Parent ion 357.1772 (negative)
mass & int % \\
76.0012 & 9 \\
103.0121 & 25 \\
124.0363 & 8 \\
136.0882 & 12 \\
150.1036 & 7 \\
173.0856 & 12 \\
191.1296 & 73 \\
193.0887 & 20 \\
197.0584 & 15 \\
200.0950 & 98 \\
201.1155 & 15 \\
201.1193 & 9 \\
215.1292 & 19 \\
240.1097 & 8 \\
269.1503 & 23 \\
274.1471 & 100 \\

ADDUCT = [M-H]-
NEUTRAL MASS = 358.1841
FORMULA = C14H21F3N8
FRAGMENTS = 191.1296 C10H15N4-; 150.1036 C8H12N3-; 136.0882 C7H10N3-
SMILES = FC(F)(F)Cn1nnnc1CN1CCCCC1c1n[nH]c(C(C)C)n1
INSTRUMENT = Bruker timsTOF Pro 2
COLLISION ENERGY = 40 eV
CCS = 176.7
